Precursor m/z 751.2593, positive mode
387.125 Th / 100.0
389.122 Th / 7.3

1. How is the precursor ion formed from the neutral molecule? [2M+Na]+
2. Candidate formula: C19H22ClFN2O2
3. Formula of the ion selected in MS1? C38H44Cl2F2N4NaO4+
4. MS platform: Bruker timsTOF Pro 2
5. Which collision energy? 60 eV
6. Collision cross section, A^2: 261.3
